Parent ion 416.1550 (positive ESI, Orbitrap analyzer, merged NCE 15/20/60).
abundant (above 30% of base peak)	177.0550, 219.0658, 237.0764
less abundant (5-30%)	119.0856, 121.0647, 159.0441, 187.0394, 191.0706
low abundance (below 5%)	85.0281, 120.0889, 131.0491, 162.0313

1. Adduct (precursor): [M+NH4]+
2. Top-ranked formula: C18H22O10
3. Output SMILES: COc1c(OC2OC(CO)C(O)C(O)C2O)c(CCC(=O)O)cc2ccoc12
4. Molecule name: Cnidioside B
